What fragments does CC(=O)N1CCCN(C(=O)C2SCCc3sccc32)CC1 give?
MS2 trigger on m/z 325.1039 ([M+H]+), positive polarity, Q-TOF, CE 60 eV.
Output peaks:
	[77.038]=3.7
	[78.046]=3.9
	[97.011]=5.5 <C5H5S+>
	[100.076]=3.5 <C5H10NO+>
	[101.108]=6.1 <C5H13N2+>
	[109.011]=2.3 <C6H5S+>
	[111.027]=29.3 <C6H7S+>
	[121.011]=100.0 <C7H5S+>
	[122.019]=86.5 <C7H6S+>
	[123.007]=5.0
	[124.014]=5.2
	[139.975]=9.5 <C6H4S2+>
	[154.999]=94.6 <C7H7S2+>
	[156.995]=11.2
	[159.042]=4.1
Ion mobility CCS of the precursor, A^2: 167.2
